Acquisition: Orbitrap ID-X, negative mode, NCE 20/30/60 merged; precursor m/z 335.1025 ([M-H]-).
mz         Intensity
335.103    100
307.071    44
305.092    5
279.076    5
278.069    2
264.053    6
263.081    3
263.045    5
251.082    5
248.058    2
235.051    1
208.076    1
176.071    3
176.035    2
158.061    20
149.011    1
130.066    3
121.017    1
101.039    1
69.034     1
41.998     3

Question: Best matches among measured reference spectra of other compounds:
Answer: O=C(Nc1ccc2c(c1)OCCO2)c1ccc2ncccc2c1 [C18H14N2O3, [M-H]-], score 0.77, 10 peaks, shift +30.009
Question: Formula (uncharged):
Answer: C19H16N2O4
Question: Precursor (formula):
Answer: C19H15N2O4-
Question: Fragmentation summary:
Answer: 307.071 C17H11N2O4-; 264.053 C15H8N2O3-; 158.061 C10H8NO-
Question: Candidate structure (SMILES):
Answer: Cn1cc(C(=O)Nc2ccc3c(c2)OCCO3)c2ccccc2c1=O
Question: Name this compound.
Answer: CeMMEC1
